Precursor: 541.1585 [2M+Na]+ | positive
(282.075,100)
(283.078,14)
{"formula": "C14H13NO4", "fragments": "282.075 C14H13NNaO4+", "instrument": "Bruker timsTOF Pro 2", "collision_energy": "20 eV", "ccs": "222.8"}
